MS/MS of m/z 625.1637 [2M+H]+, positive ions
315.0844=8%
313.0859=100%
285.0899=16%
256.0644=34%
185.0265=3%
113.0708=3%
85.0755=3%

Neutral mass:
312.0780
Which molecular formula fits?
C13H16N2O5S
Precursor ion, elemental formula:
C26H33N4O10S2+
Which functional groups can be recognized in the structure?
amide, lactam, sulfone, benzene ring, piperazine
Structure, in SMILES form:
CS(=O)(=O)c1cccc(OCC(=O)N2CCNC(=O)C2)c1
Instrument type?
Bruker timsTOF Pro 2
Which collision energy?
stepped 20/40/60 eV
CCS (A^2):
223.3
